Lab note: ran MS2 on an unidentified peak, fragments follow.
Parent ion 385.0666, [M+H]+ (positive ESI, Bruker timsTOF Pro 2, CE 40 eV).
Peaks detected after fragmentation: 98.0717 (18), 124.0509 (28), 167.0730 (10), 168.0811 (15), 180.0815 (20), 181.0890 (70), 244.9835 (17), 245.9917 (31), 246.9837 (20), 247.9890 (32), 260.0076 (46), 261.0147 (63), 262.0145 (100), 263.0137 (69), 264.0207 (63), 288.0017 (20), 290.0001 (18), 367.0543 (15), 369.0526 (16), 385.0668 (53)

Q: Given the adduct [M+H]+, what is the neutral mass? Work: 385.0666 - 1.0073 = 384.0593 Da.
Allowing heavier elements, C18H17BrN4O fits at +2.0 ppm (RDBE 12).
Fragment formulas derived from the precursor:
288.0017 C14H11BrNO+, loss of C4H7N3
261.0147 C13H12BrN+, loss of C5H6N3O
260.0076 C13H11BrN+, loss of C5H7N3O
245.9917 C12H9BrN+, loss of C6H9N3O
181.0890 C13H11N+, loss of C5H7BrN3O
180.0815 C13H10N+, loss of C5H8BrN3O
124.0509 C5H6N3O+, loss of C13H12BrN
Bond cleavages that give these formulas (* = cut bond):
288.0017 *C(=O)c1c(C)c(C2CC2)nc2ccc(Br)cc12
261.0147 *c1c(C)c(C2CC2)nc2ccc(Br)cc12
260.0076 *c1c(C)c(C2CC2)nc2ccc(Br)cc12
245.9917 *c1c(C2CC2)nc2ccc(Br)cc2c1*
So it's Cc1c(C2CC2)nc2ccc(Br)cc2c1C(=O)Nc1ccn(C)n1, which fits C18H17BrN4O.
